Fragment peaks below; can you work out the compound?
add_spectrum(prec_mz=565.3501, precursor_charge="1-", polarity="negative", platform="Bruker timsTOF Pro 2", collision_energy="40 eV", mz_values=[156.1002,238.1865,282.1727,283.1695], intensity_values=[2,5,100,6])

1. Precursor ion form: [2M-H]-
2. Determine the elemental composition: C15H25NO4
3. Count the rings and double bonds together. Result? 4
4. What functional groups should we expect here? carboxylic acid, amide, piperidine
5. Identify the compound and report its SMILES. O(CC1CC1)C(C)C(=O)N1CCCCC1CCC(=O)O
6. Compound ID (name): 3-{1-[2-(cyclopropylmethoxy)propanoyl]piperidin-2-yl}propanoic acid
